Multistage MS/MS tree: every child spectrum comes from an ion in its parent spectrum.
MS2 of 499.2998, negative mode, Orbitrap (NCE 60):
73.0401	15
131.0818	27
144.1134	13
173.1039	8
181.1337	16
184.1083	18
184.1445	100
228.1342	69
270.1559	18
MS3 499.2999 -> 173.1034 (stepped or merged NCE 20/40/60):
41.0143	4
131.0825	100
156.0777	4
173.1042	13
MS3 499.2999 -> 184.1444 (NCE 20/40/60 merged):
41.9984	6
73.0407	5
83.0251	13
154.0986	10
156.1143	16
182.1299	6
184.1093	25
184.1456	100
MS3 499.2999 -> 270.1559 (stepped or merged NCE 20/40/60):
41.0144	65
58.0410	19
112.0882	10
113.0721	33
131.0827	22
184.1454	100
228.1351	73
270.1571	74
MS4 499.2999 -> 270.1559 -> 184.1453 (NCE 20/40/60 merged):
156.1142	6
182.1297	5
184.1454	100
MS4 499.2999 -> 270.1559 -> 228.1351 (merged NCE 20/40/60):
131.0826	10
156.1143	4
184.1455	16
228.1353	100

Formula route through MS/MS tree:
C21H39N8O6- -(C15H26N4O4)-> C6H13N4O2-
C21H39N8O6- -(C12H21N5O5)-> C9H18N3O-
C21H39N8O6- -(C10H19N3O3)-> C11H20N5O3- -(C2H2N2O2)-> C9H18N3O-
C21H39N8O6- -(C10H19N3O3)-> C11H20N5O3- -(CH2N2)-> C10H18N3O3-
{"adduct": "[M-H]-", "formula": "C21H40N8O6", "smiles": "CC(O)C(N)C(=O)NC(CCCCN)C(=O)N1CCCC1C(=O)NC(CCCN=C(N)N)C(=O)O", "name": "Tuftsin"}
